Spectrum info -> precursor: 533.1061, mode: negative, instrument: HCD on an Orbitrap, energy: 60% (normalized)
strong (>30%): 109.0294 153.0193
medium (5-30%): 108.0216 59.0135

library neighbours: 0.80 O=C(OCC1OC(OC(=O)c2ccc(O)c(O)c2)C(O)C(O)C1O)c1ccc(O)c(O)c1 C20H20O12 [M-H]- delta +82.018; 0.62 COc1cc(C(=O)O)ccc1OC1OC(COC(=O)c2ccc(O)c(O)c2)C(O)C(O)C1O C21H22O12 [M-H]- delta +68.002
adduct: [M-H]-
formula: C22H27ClO13
rdbe: 9
smiles: OC1C(OC2OC3CC4C(OC(=O)c5ccc(O)c(O)c5)C(Cl)C(O)(CO3)C24)OC(CO)C(O)C1O
